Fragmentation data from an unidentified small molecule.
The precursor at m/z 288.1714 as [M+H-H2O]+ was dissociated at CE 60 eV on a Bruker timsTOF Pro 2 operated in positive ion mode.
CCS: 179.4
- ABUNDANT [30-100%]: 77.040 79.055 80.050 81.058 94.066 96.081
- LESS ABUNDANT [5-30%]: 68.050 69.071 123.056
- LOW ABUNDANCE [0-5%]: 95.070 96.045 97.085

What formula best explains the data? C16H23N3O3. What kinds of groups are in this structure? alcohol; tertiary amine; benzene ring; piperazine. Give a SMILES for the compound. O=c1oc2ccccc2n1CCCN1CCN(CCO)CC1.
